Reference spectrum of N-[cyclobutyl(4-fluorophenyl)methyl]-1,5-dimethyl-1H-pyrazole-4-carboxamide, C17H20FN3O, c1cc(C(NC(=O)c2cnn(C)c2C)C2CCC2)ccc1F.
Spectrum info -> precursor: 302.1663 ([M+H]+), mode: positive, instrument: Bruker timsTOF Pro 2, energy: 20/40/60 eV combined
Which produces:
high: [302.1677 [C17H21FN3O+],109.0452 [C7H6F+]]
mid: [163.0925 [C11H12F+],140.0823 [C6H10N3O+],123.0562 [C6H7N2O+],97.0767 [C5H9N2+],83.0295]
low: [135.0608 [C9H8F+],82.0291]
